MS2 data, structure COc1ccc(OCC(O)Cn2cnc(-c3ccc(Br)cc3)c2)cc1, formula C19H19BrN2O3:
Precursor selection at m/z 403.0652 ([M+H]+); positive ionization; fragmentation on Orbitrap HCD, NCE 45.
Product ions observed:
strong (>30%): 235.9939 [C10H9BrN2+]
medium (5-30%): 263.0173 [C12H12BrN2+] 222.9862 [C9H8BrN2+] 234.9861 [C10H8BrN2+]
weak (<5%): 135.0800 [C9H11O+] 144.0678 [C9H8N2+] 279.0125 [C12H12BrN2O+] 123.0436 [C7H7O2+] 137.0594 [C8H9O2+] 105.0695 [C8H9+] 163.0749 [C10H11O2+] 267.9839
